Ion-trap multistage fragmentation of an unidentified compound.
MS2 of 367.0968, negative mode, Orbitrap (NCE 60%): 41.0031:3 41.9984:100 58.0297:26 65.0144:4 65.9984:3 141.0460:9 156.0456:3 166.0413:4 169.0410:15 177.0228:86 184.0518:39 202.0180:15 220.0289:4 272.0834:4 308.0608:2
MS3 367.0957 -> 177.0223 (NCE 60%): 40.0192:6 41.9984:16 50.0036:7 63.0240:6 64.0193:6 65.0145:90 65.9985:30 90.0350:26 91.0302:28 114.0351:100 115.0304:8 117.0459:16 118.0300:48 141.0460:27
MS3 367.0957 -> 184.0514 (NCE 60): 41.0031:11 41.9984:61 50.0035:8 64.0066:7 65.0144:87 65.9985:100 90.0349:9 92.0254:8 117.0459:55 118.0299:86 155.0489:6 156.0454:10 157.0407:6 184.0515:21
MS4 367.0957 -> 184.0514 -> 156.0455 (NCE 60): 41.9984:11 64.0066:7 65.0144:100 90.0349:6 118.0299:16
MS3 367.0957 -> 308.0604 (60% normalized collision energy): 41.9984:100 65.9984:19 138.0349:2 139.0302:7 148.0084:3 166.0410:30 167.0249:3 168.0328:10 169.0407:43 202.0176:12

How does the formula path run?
C19H16ClN4O2- -(C10H10N2O2)-> C9H6ClN2-
C19H16ClN4O2- -(C9H10ClNO)-> C10H6N3O- -(N2)-> C10H6NO-
C19H16ClN4O2- -(C2H5NO)-> C17H11ClN3O-
Adduct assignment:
[M-H]-
Write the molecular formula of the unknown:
C19H17ClN4O2
Structural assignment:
NC(=O)CC(NC(=O)c1cn[nH]c1-c1ccccc1Cl)c1ccccc1
